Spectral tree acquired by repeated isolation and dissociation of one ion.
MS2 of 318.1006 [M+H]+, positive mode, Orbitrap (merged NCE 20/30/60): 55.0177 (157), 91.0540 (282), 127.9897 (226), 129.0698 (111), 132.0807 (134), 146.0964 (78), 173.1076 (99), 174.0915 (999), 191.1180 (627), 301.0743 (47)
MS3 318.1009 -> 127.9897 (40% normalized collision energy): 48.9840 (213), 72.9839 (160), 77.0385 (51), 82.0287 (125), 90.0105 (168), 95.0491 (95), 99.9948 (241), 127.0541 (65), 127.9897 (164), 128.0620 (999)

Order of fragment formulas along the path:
C16H17ClN3O2+ -(C11H14N2O)-> C5H3ClNO+
Formula: C16H16ClN3O2
Smiles: O=C1CCC(NC(=O)c2cc(Cl)c[nH]2)C(c2ccccc2)N1
